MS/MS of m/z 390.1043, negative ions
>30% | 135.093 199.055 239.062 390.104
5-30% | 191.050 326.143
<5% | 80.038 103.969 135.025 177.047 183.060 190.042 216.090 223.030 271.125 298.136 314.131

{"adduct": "[M-H]-", "neutral_mass": "391.1114", "candidate_formulas": "C17H18FN5O3S (+0.4 ppm), C13H23F2NO8S (+0.8 ppm), C28H13N3 (+1.6 ppm), C12H22ClF3N5O2P (-9.2 ppm); 142 CHNOPSFCl formulas within 10 ppm", "formula": "C17H18FN5O3S", "fragments": "135.093 C8H11N2-", "smiles": "C(c1ccc(F)cc1)c1nc(NS(=O)(=O)c2cn3c(n2)CCCC3C)no1", "instrument": "Bruker timsTOF Pro 2", "collision_energy": "stepped 20/40/60 eV", "ccs": "195.3"}
